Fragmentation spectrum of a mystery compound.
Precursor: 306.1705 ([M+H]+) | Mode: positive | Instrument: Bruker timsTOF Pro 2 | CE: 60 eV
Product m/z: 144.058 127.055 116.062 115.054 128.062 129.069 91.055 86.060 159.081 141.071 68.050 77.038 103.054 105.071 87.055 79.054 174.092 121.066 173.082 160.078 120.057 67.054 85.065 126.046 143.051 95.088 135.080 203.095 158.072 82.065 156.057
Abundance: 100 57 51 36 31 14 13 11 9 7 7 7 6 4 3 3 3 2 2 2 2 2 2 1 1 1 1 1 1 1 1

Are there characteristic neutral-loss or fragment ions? 91.055 = benzyl/tropylium; 77.038 = phenyl
Candidate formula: C17H23NO4
Rings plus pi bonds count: 7
Proposed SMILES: COc1cccc(C2CC(O)CN2C(=O)COCC2CC2)c1
